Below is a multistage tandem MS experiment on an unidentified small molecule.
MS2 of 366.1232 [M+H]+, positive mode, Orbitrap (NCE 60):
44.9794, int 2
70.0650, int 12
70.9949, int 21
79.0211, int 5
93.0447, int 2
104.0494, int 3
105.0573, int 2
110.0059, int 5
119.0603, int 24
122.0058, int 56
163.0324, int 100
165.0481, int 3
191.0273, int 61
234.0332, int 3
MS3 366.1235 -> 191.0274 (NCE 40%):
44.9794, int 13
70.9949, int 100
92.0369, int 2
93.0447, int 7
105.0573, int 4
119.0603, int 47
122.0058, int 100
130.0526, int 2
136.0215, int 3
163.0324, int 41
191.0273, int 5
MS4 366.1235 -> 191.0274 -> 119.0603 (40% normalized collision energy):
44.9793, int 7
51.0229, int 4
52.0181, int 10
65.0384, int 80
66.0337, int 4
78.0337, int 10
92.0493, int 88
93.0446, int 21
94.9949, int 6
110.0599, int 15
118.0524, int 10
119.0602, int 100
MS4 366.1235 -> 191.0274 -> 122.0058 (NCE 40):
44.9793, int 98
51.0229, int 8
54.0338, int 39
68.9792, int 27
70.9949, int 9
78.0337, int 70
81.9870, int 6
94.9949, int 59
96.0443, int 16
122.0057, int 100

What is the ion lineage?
C15H20N5O4S+ -(C6H13N3O3)-> C9H7N2OS+
Q: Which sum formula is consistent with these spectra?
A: C15H19N5O4S
Q: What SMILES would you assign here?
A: Cc1nc(-n2cccc2)sc1C(=O)NC(CCCNC(N)=O)C(=O)O
Q: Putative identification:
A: EiM08-09953
